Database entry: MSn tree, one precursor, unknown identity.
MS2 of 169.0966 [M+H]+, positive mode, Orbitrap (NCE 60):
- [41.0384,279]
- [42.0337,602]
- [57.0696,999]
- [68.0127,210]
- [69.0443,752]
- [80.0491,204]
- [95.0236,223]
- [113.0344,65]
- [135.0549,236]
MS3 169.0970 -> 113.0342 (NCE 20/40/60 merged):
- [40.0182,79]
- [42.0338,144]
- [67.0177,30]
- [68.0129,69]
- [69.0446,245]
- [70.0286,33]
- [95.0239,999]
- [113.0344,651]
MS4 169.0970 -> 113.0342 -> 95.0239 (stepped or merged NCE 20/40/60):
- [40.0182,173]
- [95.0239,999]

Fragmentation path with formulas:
C8H13N2O2+ -(C4H8)-> C4H5N2O2+ -(H2O)-> C4H3N2O+
Neutral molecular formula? C8H12N2O2. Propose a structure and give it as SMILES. CC(C)(C)c1[nH]ncc1C(=O)O.
